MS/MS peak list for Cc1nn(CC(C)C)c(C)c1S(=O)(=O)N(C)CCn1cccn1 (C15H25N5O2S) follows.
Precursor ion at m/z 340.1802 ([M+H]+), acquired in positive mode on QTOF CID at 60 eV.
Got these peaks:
81.0435 (6, C4H5N2+), 94.0645 (7, C6H8N+), 95.0604 (19, C5H7N2+), 109.0761 (13, C6H9N2+), 111.0560 (8), 151.1241 (10, C9H15N2+), 159.0227 (100), 215.0845 (5, C9H15N2O2S+)
Ion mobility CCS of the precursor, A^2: 179.6
